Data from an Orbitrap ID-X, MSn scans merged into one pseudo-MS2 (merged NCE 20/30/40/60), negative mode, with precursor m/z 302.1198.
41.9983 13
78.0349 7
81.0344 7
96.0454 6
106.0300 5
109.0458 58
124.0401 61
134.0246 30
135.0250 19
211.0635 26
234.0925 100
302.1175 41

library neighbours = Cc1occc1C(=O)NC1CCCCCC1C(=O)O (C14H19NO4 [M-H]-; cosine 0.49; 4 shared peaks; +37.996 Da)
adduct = [M-H]-
neutral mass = 303.1271
formula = C17H18FNO3
fragments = 134.0246 C7H4NO2-; 124.0401 C6H6NO2-; 109.0458 C7H6F-
rdbe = 9
groups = amide; alcohol; benzene ring; furan; aryl fluoride
smiles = O=C(Cc1ccc(F)cc1)NCC(O)(c1ccco1)C1CC1
